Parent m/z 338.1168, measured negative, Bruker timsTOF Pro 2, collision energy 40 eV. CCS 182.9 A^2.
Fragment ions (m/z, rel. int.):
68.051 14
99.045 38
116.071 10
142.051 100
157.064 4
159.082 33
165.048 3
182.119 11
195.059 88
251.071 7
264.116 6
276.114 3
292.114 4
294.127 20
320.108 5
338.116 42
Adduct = [M-H]-
Formula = C17H22ClNO4
Smiles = CCCC(NC(=O)C1(c2cccc(Cl)c2)CCOCC1)C(=O)O
